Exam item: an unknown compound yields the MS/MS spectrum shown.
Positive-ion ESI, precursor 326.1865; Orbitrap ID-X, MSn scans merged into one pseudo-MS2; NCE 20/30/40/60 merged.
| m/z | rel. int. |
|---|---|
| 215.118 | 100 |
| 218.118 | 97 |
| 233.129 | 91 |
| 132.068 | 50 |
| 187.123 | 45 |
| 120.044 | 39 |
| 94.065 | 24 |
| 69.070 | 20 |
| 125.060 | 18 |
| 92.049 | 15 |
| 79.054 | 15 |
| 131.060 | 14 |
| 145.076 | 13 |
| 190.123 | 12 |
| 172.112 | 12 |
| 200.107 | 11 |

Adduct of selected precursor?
[M+H]+
Neutral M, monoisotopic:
325.1790
What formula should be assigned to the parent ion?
C19H24N3O2+
Label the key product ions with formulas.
233.129 C13H17N2O2+, 218.118 C13H16NO2+, 215.118 C13H15N2O+, 187.123 C12H15N2+, 132.068 C8H8N2+
Which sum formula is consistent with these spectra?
C19H23N3O2
RDB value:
10
What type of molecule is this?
Benzenoids > Benzene and substituted derivatives > Anilides
Which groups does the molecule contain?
amide; aniline nitrogen; benzene ring
Give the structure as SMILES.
Nc1ccccc1NC(=O)CCCCCC(=O)Nc1ccccc1
